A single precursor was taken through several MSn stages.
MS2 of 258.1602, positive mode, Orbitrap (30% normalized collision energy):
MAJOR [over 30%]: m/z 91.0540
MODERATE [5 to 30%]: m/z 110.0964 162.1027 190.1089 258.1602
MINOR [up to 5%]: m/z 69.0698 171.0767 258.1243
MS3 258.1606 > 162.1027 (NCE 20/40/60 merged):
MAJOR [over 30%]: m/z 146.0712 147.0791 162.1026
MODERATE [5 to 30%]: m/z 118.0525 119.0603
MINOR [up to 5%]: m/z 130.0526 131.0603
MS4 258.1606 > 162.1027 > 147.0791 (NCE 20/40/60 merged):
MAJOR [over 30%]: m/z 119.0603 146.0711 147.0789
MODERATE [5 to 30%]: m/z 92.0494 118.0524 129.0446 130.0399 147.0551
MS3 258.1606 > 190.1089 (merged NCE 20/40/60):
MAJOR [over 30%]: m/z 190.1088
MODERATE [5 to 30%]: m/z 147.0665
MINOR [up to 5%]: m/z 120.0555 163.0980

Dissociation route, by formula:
C15H20N3O+ -(C6H8O)-> C9H12N3+ -(CH3)-> C8H9N3+
Precursor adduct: [M+H]+. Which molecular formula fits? C15H19N3O. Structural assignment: c1ccc(CNc2nnc(CC3CCCC3)o2)cc1.
